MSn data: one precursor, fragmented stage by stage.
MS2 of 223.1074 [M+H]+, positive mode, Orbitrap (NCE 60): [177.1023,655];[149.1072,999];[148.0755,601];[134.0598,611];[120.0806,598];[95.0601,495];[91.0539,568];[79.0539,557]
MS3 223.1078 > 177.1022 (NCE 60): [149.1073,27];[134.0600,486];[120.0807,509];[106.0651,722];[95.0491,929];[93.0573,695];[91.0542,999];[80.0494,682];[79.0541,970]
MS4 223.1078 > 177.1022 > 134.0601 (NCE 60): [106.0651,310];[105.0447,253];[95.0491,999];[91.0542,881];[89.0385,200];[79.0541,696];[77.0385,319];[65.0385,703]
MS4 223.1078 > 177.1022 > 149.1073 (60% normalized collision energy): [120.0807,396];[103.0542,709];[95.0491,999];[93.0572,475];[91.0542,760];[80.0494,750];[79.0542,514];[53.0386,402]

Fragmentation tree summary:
C11H15N2O3+ -(CH2O2)-> C10H13N2O+ -(C2H5N)-> C8H8NO+
C11H15N2O3+ -(CH2O2)-> C10H13N2O+ -(CO)-> C9H13N2+
FORMULA	C11H14N2O3
SMILES	O=C(O)Cn1nc2c(cc1=O)CCCCC2
